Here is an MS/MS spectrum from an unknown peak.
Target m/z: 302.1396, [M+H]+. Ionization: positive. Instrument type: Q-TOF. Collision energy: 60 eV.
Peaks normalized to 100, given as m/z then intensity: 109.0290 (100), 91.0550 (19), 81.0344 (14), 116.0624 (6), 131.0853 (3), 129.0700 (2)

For [M+H]+ the neutral molecule weighs 302.1396 - 1.0073 = 301.1323.
We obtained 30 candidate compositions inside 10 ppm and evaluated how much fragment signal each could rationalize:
C10H19N7O2S +0.8 ppm, 100%
C17H19NO4 +3.0 ppm, 100%
C11H20N5O3P +6.5 ppm, 100%
Tie-break: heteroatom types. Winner C17H19NO4 (+3.0 ppm, RDBE 9); runner-up C10H19N7O2S needs more element kinds.
Key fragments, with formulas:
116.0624 C9H8+, loss of C8H12NO4
109.0290 C6H5O2+, loss of C11H15NO2
91.0550 C7H7+, loss of C10H13NO4
81.0344 C5H5O+, loss of C12H15NO3
Observed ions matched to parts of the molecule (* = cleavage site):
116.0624 *C(*)(CC)c1ccccc1
109.0290 *C(=O)c1coc(C)c1
81.0344 *c1coc(C)c1
Candidate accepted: CCC(CNC(=O)c1coc(C)c1)(C(=O)O)c1ccccc1, C17H19NO4.
